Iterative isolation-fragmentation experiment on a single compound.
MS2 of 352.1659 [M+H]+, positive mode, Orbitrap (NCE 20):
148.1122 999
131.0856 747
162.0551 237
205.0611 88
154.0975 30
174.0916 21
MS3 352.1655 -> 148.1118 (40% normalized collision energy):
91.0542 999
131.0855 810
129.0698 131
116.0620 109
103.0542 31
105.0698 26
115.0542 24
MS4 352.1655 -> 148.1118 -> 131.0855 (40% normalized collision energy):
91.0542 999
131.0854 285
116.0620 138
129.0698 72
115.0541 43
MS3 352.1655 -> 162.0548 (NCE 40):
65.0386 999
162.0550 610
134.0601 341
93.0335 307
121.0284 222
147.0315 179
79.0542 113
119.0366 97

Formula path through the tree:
C20H22N3O3+ -(C10H8N2O3)-> C10H14N+ -(H3N)-> C10H11+
C20H22N3O3+ -(C11H14N2O)-> C9H8NO2+
Q: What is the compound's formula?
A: C20H21N3O3
Q: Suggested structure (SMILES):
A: c1cc2oc(=O)n(C)c2cc1CNC(=O)NCC1CC1c1ccccc1
